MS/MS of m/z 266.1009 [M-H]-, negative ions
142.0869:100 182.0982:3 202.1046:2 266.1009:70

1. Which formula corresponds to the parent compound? C11H16F3NO3
2. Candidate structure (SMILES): CC1(C(=O)O)CCCN(C(=O)CCC(F)(F)F)C1
3. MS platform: Orbitrap ID-X
4. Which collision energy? 20% (normalized)
